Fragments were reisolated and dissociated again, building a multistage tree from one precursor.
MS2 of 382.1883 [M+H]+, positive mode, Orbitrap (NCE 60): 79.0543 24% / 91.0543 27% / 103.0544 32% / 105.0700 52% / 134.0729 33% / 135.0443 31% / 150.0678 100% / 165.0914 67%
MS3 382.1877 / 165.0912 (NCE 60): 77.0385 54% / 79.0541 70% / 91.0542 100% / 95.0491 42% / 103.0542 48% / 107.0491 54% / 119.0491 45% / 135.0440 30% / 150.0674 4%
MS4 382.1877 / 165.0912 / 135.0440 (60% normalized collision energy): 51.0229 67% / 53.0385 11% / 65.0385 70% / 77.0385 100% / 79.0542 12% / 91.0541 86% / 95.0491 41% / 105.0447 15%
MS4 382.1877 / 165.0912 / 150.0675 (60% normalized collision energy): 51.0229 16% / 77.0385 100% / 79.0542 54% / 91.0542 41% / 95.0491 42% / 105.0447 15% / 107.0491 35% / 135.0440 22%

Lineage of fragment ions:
C20H24N5O3+, minus C10H11N5O gives C10H13O2+, minus C2H6 gives C8H7O2+
C20H24N5O3+, minus C10H11N5O gives C10H13O2+, minus CH3 gives C9H10O2+
formula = C20H23N5O3
smiles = COc1ccc(CCNC(=O)C(Cc2ccccc2)n2cnnn2)cc1OC
